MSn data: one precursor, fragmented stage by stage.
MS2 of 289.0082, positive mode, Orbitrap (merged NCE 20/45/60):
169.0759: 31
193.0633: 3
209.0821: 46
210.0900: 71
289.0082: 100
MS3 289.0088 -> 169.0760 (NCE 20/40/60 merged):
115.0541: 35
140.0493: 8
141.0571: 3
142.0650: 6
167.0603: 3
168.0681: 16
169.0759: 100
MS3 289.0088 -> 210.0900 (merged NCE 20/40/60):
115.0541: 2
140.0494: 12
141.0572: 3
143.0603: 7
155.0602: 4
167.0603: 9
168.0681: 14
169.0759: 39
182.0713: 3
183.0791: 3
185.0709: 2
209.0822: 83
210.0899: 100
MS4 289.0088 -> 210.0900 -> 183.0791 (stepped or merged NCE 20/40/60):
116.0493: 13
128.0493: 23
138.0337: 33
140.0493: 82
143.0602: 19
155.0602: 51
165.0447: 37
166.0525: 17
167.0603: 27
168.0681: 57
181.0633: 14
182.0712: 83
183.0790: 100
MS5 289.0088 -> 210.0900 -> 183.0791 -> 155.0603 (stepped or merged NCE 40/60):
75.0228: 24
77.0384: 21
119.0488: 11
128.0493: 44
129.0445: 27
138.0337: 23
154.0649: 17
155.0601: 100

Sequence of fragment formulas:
C12H10BrN4+ -(Br)-> C12H10N4+ -(CHN)-> C11H9N3+ -(CH2N)-> C10H7N2+
- What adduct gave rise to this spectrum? [M+H]+
- Neutral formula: C12H9BrN4
- Classification: Organoheterocyclic compounds / Indoles and derivatives
- Structural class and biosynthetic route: Alkaloids > Histidine alkaloids > Imidazole alkaloids
- Best-matching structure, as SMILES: Nc1nccc(-c2c[nH]c3ccc(Br)cc23)n1
- Record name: 4-(5-bromo-1H-indol-3-yl)pyrimidin-2-amine
